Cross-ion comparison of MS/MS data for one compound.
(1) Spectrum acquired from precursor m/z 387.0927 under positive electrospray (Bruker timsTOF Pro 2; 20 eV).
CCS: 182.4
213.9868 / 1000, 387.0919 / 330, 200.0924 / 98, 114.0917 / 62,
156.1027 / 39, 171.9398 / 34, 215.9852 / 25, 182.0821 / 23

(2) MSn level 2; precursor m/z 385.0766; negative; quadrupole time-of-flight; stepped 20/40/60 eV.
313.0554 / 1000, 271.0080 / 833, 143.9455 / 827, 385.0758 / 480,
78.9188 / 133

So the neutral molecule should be 386.0854 from 387.0927 as [M+H]+; 386.0839 from 385.0766 as [M-H]-.
Anyone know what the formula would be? C16H23BrN2O4. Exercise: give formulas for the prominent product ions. from the [M-H]- precursor, 313.0554 C13H18BrN2O2-; 271.0080 C10H12BrN2O2-; 143.9455 C4H3BrN-; 78.9188 Br-. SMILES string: CC(C)n1cc(Br)cc1C(=O)N(CCC(=O)O)CC1CCCO1.
